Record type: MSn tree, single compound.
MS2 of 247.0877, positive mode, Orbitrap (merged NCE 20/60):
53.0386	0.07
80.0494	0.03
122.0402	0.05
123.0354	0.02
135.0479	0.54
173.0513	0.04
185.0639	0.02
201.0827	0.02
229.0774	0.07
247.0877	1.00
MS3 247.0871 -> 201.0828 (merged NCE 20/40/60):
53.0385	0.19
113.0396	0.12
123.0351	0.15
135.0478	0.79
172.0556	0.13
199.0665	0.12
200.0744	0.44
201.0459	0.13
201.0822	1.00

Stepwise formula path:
C13H12FN2O2+ -(CH2O2)-> C12H10FN2+
Q: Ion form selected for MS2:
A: [M+H]+
Q: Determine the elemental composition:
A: C13H11FN2O2
Q: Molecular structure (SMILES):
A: O=C(O)c1nn(-c2ccccc2F)c2c1CCC2
